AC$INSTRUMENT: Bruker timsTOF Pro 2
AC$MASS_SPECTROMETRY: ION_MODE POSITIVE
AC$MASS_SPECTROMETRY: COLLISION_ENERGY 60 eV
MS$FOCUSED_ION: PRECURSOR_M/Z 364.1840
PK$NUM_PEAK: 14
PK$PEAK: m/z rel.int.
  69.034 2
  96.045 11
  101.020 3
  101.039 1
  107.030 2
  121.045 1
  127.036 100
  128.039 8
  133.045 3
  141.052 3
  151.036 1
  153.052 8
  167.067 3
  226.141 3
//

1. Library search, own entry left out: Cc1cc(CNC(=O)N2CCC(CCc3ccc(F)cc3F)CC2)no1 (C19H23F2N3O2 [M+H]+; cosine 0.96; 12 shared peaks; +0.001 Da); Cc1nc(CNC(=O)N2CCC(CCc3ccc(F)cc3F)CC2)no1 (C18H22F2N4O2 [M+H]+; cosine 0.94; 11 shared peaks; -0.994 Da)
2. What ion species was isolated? [M+H]+
3. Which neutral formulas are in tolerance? C21H27ClFNO (+0.6 ppm), C16H24F3N3O3 (-0.7 ppm), C19H23F2N3O2 (+2.5 ppm), C14H23F6N3O (+6.0 ppm), C13H28ClF2N3O4 (+8.5 ppm); 56 CHNOPSFCl formulas within 10 ppm
4. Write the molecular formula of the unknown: C19H23F2N3O2
5. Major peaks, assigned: 153.052 C9H7F2+, 141.052 C8H7F2+, 133.045 C9H6F+, 127.036 C7H5F2+, 96.045 C5H6NO+
6. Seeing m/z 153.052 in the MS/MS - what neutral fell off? C10H17N3O2
7. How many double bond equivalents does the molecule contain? 9
8. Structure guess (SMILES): Cc1ocnc1CNC(=O)N1CCC(CCc2ccc(F)cc2F)CC1
